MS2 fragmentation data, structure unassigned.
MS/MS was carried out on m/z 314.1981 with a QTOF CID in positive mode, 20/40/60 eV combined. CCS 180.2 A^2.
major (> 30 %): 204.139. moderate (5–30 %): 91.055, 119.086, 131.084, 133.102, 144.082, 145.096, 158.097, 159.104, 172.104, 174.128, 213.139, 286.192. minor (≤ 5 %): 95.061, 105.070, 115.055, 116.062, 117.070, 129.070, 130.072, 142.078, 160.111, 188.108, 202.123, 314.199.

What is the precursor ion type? [M+H]+. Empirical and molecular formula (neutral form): C17H23N5O. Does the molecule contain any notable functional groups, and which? tertiary amine, benzene ring, morpholine. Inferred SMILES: Cc1ccc(C2CN(Cc3nnnn3C3CC3)CCO2)c(C)c1. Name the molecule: 4-[(1-cyclopropyl-1H-1,2,3,4-tetrazol-5-yl)methyl]-2-(2,4-dimethylphenyl)morpholine.
